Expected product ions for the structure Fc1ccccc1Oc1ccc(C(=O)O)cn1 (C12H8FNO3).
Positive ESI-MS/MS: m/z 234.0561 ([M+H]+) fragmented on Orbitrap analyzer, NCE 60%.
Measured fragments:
51.023 56
66.034 19
78.034 100
95.012 22
112.039 31
133.045 16
140.034 85
140.049 18
